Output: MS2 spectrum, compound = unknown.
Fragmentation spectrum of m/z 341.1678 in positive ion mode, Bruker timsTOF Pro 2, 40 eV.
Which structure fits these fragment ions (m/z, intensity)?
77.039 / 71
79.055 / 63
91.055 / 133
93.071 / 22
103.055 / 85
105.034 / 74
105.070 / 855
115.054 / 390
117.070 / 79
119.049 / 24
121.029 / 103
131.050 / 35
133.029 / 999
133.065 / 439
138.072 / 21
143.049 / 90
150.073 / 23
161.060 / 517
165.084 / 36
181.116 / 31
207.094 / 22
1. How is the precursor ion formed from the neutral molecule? [M+H]+
2. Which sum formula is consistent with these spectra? C17H22F2N2O3
3. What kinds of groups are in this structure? amide; alcohol; tertiary amine; benzene ring; piperazine
4. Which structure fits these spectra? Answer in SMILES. c1cccc(C(=O)N2CCN(CC(F)(F)CO)CC2)c1OCC=C
5. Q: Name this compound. 2,2-difluoro-3-{4-[2-(prop-2-en-1-yloxy)benzoyl]piperazin-1-yl}propan-1-ol
